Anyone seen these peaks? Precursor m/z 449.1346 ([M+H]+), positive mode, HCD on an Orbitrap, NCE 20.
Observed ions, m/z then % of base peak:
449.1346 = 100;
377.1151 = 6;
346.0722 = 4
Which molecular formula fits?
C19H23F3N2O5S
Which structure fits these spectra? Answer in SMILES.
CC1OC2(CC3CCC(C2)N3S(=O)(=O)c2ccc(OC(F)(F)F)cc2)CN(C)C1=O
